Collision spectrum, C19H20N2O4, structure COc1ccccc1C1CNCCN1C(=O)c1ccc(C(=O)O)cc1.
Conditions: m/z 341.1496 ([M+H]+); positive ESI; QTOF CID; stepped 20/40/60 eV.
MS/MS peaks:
[118.066,2] C8H8N+,[121.029,16] C7H5O2+,[149.024,61] C8H5O3+,[150.092,17] C9H12NO+,[192.067,100] C10H10NO3+,[324.123,3] C19H18NO4+,[341.150,28] C19H21N2O4+
